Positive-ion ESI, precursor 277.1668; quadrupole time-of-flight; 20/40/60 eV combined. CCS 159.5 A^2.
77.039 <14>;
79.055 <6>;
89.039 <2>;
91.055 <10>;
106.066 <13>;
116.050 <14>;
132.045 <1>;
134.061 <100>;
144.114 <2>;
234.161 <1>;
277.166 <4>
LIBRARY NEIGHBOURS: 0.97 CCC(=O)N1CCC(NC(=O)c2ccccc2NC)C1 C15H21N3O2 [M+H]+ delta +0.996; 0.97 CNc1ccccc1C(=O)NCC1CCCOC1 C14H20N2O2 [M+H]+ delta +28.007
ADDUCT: [M+H]+
CANDIDATE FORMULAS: C14H20N4O2 (+3.3 ppm), C14H28OS2 (+4.9 ppm), C11H24N4O2S (-9.0 ppm), C9H18F2N8 (-9.9 ppm); 10 CHNOPSFCl formulas within 10 ppm
FORMULA: C14H20N4O2
FRAGMENTS: 134.061 C8H8NO+, 116.050 C8H6N+, 106.066 C7H8N+, 91.055 C7H7+, 79.055 C6H7+, 77.039 C6H5+
DIAGNOSTIC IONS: 77.039 = phenyl
SMILES: CNc1ccccc1C(=O)N1CCC(NC(N)=O)CC1
